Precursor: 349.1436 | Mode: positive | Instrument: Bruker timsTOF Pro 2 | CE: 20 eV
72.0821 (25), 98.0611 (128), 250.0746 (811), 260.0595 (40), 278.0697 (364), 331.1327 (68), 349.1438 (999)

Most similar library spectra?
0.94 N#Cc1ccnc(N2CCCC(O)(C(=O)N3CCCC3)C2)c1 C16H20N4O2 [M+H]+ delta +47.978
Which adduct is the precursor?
[M+H]+
Candidate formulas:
C12H24ClF3N4S (+0.3 ppm), C17H21ClN4O2 (+2.9 ppm), C12H21ClF4N4O (+6.7 ppm), C11H20N6O7 (-8.7 ppm); 82 CHNOPSFCl formulas within 10 ppm
Proposed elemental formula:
C17H21ClN4O2
SMILES:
Cc1c(Cl)cnc(N2CCCC(O)(C(=O)N3CCCC3)C2)c1C#N
Library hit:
5-chloro-2-[3-hydroxy-3-(pyrrolidine-1-carbonyl)piperidin-1-yl]-4-methylpyridine-3-carbonitrile
